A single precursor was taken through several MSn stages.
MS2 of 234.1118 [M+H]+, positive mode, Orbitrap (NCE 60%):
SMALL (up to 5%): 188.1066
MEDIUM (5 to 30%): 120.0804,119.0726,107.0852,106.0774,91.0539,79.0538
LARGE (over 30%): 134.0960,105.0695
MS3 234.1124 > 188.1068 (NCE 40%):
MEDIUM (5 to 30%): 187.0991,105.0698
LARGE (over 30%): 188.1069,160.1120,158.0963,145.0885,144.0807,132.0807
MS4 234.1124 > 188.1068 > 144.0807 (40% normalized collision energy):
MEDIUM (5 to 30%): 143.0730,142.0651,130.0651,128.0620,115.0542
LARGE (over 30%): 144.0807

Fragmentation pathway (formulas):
C13H16NO3+ -(CH2O2)-> C12H14NO+ -(C2H4O)-> C10H10N+
1. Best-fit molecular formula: C13H15NO3
2. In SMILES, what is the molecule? Cc1cccc(N2CC(C(=O)O)CC2=O)c1C
